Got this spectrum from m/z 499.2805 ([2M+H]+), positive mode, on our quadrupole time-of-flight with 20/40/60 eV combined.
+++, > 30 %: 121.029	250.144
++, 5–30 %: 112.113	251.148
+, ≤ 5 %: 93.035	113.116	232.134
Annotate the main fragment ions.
250.144 C14H20NO3+, 121.029 C7H5O2+, 112.113 C7H14N+
Which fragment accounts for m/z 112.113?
C7H14N+
From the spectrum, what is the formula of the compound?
C14H19NO3
Functional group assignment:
amide; phenol; alcohol; benzene ring; piperidine
Propose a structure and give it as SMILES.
CC1CCCN(C(=O)c2cccc(O)c2)C1CO
